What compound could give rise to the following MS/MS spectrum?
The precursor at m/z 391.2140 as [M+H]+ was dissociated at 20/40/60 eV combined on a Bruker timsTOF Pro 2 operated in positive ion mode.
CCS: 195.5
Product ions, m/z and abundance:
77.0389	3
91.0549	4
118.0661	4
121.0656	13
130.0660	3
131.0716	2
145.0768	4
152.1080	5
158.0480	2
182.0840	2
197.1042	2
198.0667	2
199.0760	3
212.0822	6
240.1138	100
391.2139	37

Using [M+H]+, the arithmetic 391.2140 - 1.0073 gives 390.2067 Da for M.
Mass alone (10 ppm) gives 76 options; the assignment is C23H26N4O2, error +2.9 ppm, RDBE 13.
Fragment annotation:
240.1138 C14H14N3O+, loss of C9H13NO
212.0822 C12H10N3O+, loss of C11H17NO
152.1080 C9H14NO+, loss of C14H13N3O
145.0768 C9H9N2+, loss of C14H18N2O2
130.0660 C9H8N+, loss of C14H19N3O2
121.0656 C8H9O+, loss of C15H18N4O
118.0661 C8H8N+, loss of C15H19N3O2
91.0549 C7H7+, loss of C16H20N4O2; benzyl/tropylium
77.0389 C6H5+, loss of C17H22N4O2; phenyl
Q: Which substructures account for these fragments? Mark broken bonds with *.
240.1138 *C(=O)Nc1c(C)c(C2CC2)nn1-c1ccccc1
152.1080 *N(C)Cc1cccc(OC)c1
121.0656 *Cc1cccc(OC)c1
118.0661 *c1cccc(CN(*)C)c1
Solution: 3-(3-cyclopropyl-4-methyl-1-phenyl-1H-pyrazol-5-yl)-1-[(3-methoxyphenyl)methyl]-1-methylurea (C23H26N4O2), SMILES COc1cccc(CN(C)C(=O)Nc2c(C)c(C3CC3)nn2-c2ccccc2)c1.
